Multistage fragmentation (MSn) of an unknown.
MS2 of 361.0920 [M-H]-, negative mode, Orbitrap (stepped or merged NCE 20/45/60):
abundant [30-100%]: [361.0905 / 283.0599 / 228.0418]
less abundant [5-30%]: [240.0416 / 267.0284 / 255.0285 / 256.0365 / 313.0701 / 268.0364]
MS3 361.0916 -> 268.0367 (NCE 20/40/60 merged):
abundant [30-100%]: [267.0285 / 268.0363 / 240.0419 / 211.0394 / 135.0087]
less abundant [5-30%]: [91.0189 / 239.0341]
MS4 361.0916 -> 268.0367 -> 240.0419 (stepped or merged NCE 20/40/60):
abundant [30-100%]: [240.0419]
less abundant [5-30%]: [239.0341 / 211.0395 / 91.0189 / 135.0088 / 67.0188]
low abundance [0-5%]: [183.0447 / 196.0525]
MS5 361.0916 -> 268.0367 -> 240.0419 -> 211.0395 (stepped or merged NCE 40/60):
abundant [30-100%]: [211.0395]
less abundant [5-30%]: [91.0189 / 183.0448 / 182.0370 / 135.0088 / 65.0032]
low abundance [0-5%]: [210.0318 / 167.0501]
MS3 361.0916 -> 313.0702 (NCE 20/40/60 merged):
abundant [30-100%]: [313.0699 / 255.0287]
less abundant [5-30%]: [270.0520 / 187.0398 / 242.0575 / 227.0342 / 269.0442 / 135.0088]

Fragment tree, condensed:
C18H17O8- -(C3H9O3)-> C15H8O5- -(CO)-> C14H8O4- -(CHO)-> C13H7O3-
C18H17O8- -(CH4O2)-> C17H13O6-
- So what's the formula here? C18H18O8
- Origin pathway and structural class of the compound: Polyketides / Xanthones
- In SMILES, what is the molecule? COc1cc(O)c(C(CO)C(O)CO)c2oc3cccc(O)c3c(=O)c12
- Any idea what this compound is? Secosterigmatocystin
- Taxa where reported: Bipolaris sorokiniana, Aspergillus nidulans
